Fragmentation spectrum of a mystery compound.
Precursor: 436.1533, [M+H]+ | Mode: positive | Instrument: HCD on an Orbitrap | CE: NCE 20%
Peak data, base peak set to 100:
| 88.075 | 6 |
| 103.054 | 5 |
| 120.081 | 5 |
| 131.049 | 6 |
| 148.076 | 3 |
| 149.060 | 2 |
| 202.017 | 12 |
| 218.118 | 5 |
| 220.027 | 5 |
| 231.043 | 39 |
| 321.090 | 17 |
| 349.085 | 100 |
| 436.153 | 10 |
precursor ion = C20H26N3O6S+
fragments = 349.085 C16H17N2O5S+, 321.090 C15H17N2O4S+, 231.043 C8H11N2O4S+
formula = C20H25N3O6S
groups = amide; sulfonamide; benzene ring; morpholine; furan
smiles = Cc1oc(C)c(S(N)(=O)=O)c1C(=O)NCC(C(=O)N1CCOCC1)c1ccccc1
